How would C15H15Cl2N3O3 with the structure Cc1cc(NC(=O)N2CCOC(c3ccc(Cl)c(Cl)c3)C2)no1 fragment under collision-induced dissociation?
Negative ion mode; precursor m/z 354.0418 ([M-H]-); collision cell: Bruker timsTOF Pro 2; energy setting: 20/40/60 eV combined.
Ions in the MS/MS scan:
       M/Z     Height assignment
================================
   84.0454          3    C4H6NO-
   97.0411         19   C4H5N2O-
  144.9614          2   C6H3Cl2-
  158.9768          3   C7H5Cl2-
  166.0621          4  C7H8N3O2-
  173.9642         29
  174.9722          5  C7H5Cl2O-
  186.9721         38  C8H5Cl2O-
  200.0037         32  C9H8Cl2N-
  200.9876          3  C9H7Cl2O-
  230.0149        100 C10H10Cl2NO-
  354.0428         44 C15H14Cl2N3O3-
CCS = 186.8
